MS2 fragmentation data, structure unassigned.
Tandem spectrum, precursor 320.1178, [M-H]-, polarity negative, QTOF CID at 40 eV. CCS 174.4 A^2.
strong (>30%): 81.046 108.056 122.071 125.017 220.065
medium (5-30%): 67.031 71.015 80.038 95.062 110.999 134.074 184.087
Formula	C16H20ClN3O2
Smiles	CCn1ccnc1CN(CCC(=O)O)Cc1ccccc1Cl
Name	3-{[(2-chlorophenyl)methyl][(1-ethyl-1H-imidazol-2-yl)methyl]amino}propanoic acid
